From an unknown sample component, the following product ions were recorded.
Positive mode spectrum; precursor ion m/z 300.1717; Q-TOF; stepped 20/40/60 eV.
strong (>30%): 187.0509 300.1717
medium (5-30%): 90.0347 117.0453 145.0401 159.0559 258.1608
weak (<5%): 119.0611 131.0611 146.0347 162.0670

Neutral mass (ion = [M+H]+): 300.1717 - 1.0073 = 299.1644 Da.
Candidates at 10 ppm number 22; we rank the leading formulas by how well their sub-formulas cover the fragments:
C17H21N3O2 +3.5 ppm, 91%
C8H23FN7O2P +3.1 ppm, 70%
C9H23ClFN7O +2.5 ppm, 56%
Preferred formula C17H21N3O2 -- +3.5 ppm, RDBE 9, strongest fragment support.
Fragment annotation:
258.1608 C15H20N3O+, loss of C2H2O
187.0509 C10H7N2O2+, loss of C7H15N
159.0559 C9H7N2O+, loss of C8H15NO
145.0401 C8H5N2O+, loss of C9H17NO
119.0611 C7H7N2+, loss of C10H15NO2
117.0453 C7H5N2+, loss of C10H17NO2
90.0347 C6H4N+, loss of C11H18N2O2
Give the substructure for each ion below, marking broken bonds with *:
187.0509 *C(=O)c1cccc(-c2noc(C)n2)c1
159.0559 *c1cccc(-c2noc(C)n2)c1
145.0401 *c1cccc(-c2noc(*)n2)c1
Result: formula C17H21N3O2, SMILES Cc1nc(-c2cccc(C(=O)N3CCCCCCC3)c2)no1
